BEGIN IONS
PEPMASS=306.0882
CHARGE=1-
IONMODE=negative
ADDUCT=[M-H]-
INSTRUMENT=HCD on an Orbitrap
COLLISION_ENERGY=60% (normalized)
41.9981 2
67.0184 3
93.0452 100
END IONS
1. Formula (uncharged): C17H13N3O3
2. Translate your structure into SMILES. O=C(Nc1ccccc1C(=O)Nc1ccncc1)c1ccco1
3. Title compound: N-{2-[(4-pyridinylamino)carbonyl]phenyl}-2-furamide
